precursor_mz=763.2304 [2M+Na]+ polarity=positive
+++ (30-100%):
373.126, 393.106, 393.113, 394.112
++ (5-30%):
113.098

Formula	C19H19ClN4O2
Groups	amide; benzene ring; pyridine; pyrrolidine; aryl chloride
Smiles	O=C(CCn1nc2ccccn2c1=O)N1CCC(c2ccc(Cl)cc2)C1
Name	2-{3-[3-(4-chlorophenyl)pyrrolidin-1-yl]-3-oxopropyl}-2H,3H-[1,2,4]triazolo[4,3-a]pyridin-3-one
Instrument	Bruker timsTOF Pro 2
Collision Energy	20 eV
Ccs	247.3
